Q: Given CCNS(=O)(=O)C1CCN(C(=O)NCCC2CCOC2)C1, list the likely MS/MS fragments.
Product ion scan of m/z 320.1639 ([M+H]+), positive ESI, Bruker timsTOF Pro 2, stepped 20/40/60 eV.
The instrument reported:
# over 30%
179.0856 / 320.1643
# 5 to 30%
70.0652 / 81.0700 / 98.0966 / 99.0809 / 134.0275 / 141.1028 / 142.0867 / 181.0821 / 205.0647 / 275.1063
